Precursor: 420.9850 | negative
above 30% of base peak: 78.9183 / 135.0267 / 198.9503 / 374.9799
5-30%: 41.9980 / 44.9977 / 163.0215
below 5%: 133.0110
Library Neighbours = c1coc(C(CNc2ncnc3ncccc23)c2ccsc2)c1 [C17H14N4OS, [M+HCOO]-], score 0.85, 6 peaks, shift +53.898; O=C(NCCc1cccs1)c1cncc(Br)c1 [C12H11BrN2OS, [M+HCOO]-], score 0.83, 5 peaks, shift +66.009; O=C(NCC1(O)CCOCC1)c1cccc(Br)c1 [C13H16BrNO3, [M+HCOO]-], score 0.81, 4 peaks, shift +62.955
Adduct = [M+HCOO]-
Formula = C16H13BrN2O2S
Neutral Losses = CH2O2 (formic acid from the adduct) to 374.9799
Diagnostic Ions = 78.9183 = bromide; 41.9980 = cyanate
Smiles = O=C(NCC(c1ccsc1)c1ccco1)c1cncc(Br)c1
Instrument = Orbitrap ID-X
Collision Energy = merged NCE 15/20/60
